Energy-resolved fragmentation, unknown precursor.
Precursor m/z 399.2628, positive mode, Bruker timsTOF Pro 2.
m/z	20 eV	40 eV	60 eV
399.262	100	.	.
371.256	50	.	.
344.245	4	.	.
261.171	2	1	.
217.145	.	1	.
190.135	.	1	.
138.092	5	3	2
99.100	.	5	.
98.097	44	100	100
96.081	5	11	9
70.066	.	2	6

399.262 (C20H31N8O+) dominates at low energy and 98.097 (C6H12N+) at high energy.
1. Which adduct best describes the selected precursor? [M+H]+
2. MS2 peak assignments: 98.097 C6H12N+; 96.081 C6H10N+
3. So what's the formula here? C20H30N8O
4. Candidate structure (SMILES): O=C(CCN1CCCCC1)NCC1CC2CCC(C1)N2c1nccn2nnnc12
